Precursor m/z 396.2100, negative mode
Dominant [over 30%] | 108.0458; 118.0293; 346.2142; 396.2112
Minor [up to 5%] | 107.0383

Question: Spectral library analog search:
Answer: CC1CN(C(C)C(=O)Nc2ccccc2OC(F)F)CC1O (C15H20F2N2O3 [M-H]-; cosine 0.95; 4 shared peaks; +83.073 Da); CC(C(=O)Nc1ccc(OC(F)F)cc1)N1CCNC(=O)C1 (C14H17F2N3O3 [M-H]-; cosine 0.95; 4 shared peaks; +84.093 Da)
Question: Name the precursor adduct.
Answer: [M-H]-
Question: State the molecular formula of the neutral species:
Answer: C20H29F2N3O3
Question: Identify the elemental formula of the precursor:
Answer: C20H28F2N3O3-
Question: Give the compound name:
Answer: N-[2-(difluoromethoxy)phenyl]-2-{4-[(oxan-4-yl)methyl]piperazin-1-yl}propanamide
Question: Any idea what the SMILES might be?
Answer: CC(C(=O)Nc1ccccc1OC(F)F)N1CCN(CC2CCOCC2)CC1
Question: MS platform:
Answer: Bruker timsTOF Pro 2
Question: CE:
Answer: stepped 20/40/60 eV
Question: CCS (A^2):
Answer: 200.9
